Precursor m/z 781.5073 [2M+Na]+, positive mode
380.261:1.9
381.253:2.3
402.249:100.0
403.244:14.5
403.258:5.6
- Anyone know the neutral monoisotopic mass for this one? 379.2583
- Formula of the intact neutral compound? C19H33N5O3
- Calculated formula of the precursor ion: C38H66N10NaO6+
- Instrument: Bruker timsTOF Pro 2
- Energy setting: 20 eV
- CCS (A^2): 279.4
